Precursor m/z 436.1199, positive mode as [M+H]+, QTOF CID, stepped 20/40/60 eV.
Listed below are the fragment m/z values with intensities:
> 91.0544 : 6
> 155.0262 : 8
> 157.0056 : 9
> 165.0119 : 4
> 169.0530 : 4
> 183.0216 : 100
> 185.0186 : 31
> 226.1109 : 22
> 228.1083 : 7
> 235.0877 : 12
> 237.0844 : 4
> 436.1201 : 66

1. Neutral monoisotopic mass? 435.1116
2. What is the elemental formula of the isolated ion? C21H24Cl2N3O3+
3. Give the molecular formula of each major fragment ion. 226.1109 C11H17ClN3+; 183.0216 C9H8ClO2+; 157.0056 C7H6ClO2+
4. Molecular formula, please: C21H23Cl2N3O3
5. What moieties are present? amide; tertiary amine; aniline nitrogen; benzene ring; piperazine; aryl chloride
6. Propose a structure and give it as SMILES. CN1CCN(c2ccc(Cl)cc2NC(=O)Cc2cc(Cl)c3c(c2)OCCO3)CC1
